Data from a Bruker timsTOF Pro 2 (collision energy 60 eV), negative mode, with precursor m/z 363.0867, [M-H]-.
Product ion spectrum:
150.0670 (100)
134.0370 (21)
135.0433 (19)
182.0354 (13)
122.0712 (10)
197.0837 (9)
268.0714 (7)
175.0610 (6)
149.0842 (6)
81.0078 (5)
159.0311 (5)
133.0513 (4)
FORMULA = C16H17ClN4O4
SMILES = COC(=O)c1ccc(Cl)c(C(=O)Nc2c(C(C)C)n[nH]c2C(N)=O)c1
